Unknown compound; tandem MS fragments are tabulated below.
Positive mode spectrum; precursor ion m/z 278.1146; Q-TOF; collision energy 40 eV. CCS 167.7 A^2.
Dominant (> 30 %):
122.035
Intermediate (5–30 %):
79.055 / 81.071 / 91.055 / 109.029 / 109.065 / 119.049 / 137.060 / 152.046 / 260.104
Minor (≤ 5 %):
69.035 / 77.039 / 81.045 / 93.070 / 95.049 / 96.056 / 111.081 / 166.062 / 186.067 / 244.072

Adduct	[M+H]+
Neutral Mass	277.1063
Formula	C13H15N3O4
Rdbe	8
Smiles	CC(C)c1ccoc1C(=O)Nc1ccn(CC(=O)O)n1
Name	2-{3-[3-(propan-2-yl)furan-2-amido]-1H-pyrazol-1-yl}acetic acid
